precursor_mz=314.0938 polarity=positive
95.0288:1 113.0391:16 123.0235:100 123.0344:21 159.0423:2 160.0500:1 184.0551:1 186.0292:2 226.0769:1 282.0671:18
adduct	[M+H]+
candidate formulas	C9H17F5NO3P (-0.3 ppm), C16H12FN3O3 (+0.8 ppm), C9H12FN9OS (-1.4 ppm); 27 CHNOPSFCl formulas within 5 ppm
formula	C16H12FN3O3
fragments	282.0671 C15H9FN3O2+; 123.0235 C7H4FO+
name	Flubendazole
smiles	COC(=O)Nc1nc2ccc(C(=O)c3ccc(F)cc3)cc2[nH]1
instrument	Orbitrap ID-X
collision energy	NCE 60
